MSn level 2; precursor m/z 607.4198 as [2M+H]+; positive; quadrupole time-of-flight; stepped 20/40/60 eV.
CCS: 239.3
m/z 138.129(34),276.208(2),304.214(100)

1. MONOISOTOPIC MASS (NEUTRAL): 303.2059
2. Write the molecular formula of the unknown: C16H25N5O
3. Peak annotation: 304.214 C16H26N5O+, 138.129 C9H16N+
4. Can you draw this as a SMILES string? O=C(C1NCCC2CCCCC21)N1CCCn2nncc2C1
